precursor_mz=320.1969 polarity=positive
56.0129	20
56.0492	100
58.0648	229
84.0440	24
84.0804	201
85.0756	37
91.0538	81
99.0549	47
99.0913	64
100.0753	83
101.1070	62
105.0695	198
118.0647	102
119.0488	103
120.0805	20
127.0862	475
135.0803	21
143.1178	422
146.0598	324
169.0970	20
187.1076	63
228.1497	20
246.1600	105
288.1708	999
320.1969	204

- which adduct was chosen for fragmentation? [M+H]+
- What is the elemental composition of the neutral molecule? C17H25N3O3
- Report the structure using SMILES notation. COCc1ccccc1CNC(=O)N1CCCN(C(C)=O)CC1
- Which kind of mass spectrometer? Orbitrap ID-X
- Which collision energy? merged NCE 15/20/30/60
